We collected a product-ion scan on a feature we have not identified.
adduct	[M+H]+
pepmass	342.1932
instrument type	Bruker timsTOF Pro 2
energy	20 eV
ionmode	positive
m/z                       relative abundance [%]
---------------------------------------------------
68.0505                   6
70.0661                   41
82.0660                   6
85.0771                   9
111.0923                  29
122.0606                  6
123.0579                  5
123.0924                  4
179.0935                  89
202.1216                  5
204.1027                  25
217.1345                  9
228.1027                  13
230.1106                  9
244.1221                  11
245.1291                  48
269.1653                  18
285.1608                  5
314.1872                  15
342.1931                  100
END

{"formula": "C18H23N5O2", "groups": "amide, secondary amine, benzene ring, pyrrolidine", "smiles": "Cc1cc(C)c2c(c1)N(C(=O)c1nnn(C3CCNC3)c1C)CCO2"}
